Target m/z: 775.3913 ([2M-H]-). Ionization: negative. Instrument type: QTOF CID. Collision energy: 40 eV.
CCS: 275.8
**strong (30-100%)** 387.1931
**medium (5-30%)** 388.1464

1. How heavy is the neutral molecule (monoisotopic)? 388.1998
2. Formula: C21H28N2O5
3. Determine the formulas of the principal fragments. 387.1931 C21H27N2O5-
4. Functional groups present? carboxylic acid, amide, benzene ring, piperidine
5. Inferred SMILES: O=C(NCC(C(=O)O)C1CCOCC1)C1CCCN(C(=O)c2ccccc2)C1
